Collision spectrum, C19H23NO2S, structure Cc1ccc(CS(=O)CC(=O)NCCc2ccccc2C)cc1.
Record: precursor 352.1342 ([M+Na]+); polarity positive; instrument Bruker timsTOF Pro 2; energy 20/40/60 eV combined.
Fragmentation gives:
- minor (up to 5%): 156.079
- moderate (5 to 30%): 199.097,249.062
- major (over 30%): 247.064,352.135
Ion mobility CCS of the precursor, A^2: 179.3
